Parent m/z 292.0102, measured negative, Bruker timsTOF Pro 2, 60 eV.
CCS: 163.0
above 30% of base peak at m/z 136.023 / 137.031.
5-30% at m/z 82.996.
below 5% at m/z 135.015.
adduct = [M-H]-
formula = C13H11NO3S2
fragments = 137.031 C7H7NS-; 136.023 C7H6NS-; 82.996 C4H3S-
smiles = O=C(Nc1sc2c(c1C(=O)O)CCC2)c1ccsc1
